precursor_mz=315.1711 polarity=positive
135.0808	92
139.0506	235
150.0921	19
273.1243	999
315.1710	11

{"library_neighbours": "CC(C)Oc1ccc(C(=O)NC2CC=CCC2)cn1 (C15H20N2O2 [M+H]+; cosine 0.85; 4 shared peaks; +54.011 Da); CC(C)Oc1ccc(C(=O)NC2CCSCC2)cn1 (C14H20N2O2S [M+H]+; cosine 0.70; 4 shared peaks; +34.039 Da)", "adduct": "[M+H]+", "formula": "C18H22N2O3", "groups": "amide, methoxy, benzene ring, pyridine", "smiles": "c1cc(OC)ccc1C(C)NC(=O)c1ccc(OC(C)C)nc1", "instrument": "Bruker timsTOF Pro 2", "collision_energy": "20 eV", "ccs": "188.4"}
